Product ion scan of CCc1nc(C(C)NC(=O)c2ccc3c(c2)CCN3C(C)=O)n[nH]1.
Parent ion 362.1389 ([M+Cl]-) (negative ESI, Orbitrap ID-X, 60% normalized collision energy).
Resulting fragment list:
(41.998 : 63)
(96.056 : 8)
(107.048 : 15)
(122.072 : 100)
(203.081 : 11)
